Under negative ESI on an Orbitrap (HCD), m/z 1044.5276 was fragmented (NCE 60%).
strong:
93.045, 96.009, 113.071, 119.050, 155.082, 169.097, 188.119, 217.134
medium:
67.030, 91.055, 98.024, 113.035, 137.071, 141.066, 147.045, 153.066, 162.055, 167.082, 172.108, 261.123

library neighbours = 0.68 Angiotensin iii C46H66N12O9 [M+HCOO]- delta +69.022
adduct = [M-H]-
formula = C50H71N13O12
fragments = 217.134 C13H17N2O-; 147.045 C9H7O2-; 98.024 C4H4NO2-; 96.009 C4H2NO2-; 91.055 C7H7-
rdbe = 22
class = Organic acids and derivatives > Carboxylic acids and derivatives > Amino acids, peptides, and analogues
smiles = CCC(C)C(NC(=O)C(Cc1ccc(O)cc1)NC(=O)C(NC(=O)C(CCCN=C(N)N)NC(=O)C(N)CC(=O)O)C(C)C)C(=O)NC(Cc1cnc[nH]1)C(=O)N1CCCC1C(=O)NC(Cc1ccccc1)C(=O)O
name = Angiotensin ii
